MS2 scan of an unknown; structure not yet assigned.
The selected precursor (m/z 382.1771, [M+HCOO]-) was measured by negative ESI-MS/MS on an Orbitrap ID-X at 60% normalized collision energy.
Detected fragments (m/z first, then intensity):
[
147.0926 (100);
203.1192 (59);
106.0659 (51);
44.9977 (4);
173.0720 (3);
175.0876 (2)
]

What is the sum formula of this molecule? C20H23N3O2. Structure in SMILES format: CCC(=O)N1CCCc2ccc(NC(=O)Nc3cccc(C)c3)cc21.
